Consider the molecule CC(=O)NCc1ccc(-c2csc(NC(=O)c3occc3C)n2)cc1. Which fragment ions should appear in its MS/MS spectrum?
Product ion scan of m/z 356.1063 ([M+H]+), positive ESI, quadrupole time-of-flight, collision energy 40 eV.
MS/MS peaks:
          MZ      rel_int   annotation
     109.029         1000      C6H5O2+
     190.033           22
     215.028           62   C11H7N2OS+
     297.070          265 C16H13N2O2S+
